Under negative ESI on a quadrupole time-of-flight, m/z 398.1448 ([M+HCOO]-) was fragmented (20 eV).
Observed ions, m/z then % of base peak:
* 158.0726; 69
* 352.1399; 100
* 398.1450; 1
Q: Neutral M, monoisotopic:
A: 353.1463
Q: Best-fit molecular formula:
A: C16H18F3N5O
Q: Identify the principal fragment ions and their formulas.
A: 352.1399 C16H17F3N5O-, 158.0726 C9H8N3-
Q: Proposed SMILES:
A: O=C(Cc1ccc(-n2cnnc2)cc1)NC1CCN(CC(F)(F)F)C1
